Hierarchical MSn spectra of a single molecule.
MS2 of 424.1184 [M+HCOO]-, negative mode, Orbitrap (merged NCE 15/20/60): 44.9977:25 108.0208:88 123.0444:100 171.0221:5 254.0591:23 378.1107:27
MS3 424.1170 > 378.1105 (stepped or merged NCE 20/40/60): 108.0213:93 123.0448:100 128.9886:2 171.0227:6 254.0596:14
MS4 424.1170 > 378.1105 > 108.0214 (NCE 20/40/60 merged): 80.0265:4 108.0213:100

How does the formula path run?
C18H22N3O7S- -(CH2O2)-> C17H20N3O5S- -(C11H16N3O3S)-> C6H4O2-
Question: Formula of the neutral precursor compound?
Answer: C17H21N3O5S
Question: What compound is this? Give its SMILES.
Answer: COc1ccccc1OCCNS(=O)(=O)c1cc2n(c1)CCCNC2=O
